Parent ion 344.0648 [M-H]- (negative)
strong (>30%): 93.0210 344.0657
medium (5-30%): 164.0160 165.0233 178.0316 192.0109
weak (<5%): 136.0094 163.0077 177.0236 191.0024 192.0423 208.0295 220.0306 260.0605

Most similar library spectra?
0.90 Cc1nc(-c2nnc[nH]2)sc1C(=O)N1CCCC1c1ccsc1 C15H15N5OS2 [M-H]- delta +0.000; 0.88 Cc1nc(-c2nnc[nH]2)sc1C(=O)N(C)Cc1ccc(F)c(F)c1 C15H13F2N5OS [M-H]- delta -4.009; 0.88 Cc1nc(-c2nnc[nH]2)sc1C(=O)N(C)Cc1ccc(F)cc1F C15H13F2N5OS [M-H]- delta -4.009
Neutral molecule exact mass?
345.0718
Candidate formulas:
C15H15N5OS2 (+0.8 ppm), C14H20ClN3OS2 (-4.5 ppm), C13H6F3N9 (+6.5 ppm); 93 CHNOPSFCl formulas within 10 ppm
Which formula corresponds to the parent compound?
C15H15N5OS2
MS2 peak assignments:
192.0109 C7H4N4OS-, 178.0316 C9H8NOS-, 165.0233 C6H5N4S-
Can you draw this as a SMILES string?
c1(-c2nnc[nH]2)nc(C)c(C(=O)N2CCCC2c2cccs2)s1
Name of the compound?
3-{4-methyl-5-[2-(thiophen-2-yl)pyrrolidine-1-carbonyl]-1,3-thiazol-2-yl}-4H-1,2,4-triazole
Which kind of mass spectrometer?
Bruker timsTOF Pro 2
Which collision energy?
40 eV
CCS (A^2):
184.9
